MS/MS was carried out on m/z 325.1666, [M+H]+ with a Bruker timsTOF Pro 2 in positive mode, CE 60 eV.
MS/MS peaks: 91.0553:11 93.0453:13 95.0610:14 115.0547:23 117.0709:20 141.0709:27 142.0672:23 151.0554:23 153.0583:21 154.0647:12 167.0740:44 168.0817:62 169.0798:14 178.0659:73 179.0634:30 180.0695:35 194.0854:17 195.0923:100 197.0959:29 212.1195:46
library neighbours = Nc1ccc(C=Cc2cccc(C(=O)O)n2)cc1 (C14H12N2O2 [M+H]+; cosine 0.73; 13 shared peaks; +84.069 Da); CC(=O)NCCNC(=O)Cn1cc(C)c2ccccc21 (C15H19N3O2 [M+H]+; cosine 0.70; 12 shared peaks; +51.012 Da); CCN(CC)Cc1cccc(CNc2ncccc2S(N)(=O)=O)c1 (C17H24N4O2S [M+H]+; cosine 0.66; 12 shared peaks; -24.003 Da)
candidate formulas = C10H22ClFN8O (+1.3 ppm), C18H20N4O2 (+2.2 ppm), C11H25FN6S2 (+8.4 ppm), C12H25ClN4O4 (+8.9 ppm); 34 CHNOPSFCl formulas within 10 ppm
formula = C18H20N4O2
smiles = Cc1ccccc1C(N)C(=O)Nc1ccc(NC(=O)C2CC2)nc1
